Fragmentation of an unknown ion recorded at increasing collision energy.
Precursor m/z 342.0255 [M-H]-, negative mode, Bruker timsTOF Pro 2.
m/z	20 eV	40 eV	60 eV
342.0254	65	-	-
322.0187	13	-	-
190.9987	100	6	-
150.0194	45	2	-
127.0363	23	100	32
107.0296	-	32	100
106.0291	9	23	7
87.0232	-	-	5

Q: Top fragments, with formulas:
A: 322.0187 C14H9FNO5S-, 150.0194 C5H6F2NS-, 127.0363 C7H5F2-, 107.0296 C7H4F-, 106.0291 C6H4NO-
Q: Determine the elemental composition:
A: C14H11F2NO5S
Q: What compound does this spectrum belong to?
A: 4-(2,4-difluoro-5-methylbenzenesulfonamido)-3-hydroxybenzoic acid
Q: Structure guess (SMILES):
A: Cc1cc(S(=O)(=O)Nc2ccc(C(=O)O)cc2O)c(F)cc1F
